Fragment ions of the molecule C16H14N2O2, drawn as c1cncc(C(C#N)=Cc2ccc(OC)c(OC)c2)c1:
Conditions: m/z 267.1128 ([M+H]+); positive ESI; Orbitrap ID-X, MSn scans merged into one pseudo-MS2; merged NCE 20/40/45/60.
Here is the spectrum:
- s [> 30 %]: 223.087	251.082	267.113
- m [5–30 %]: 169.065	192.068	193.076	205.076	206.084	221.071	224.071	235.087	249.066
- w [≤ 5 %]: 167.073	177.057	178.065	233.071
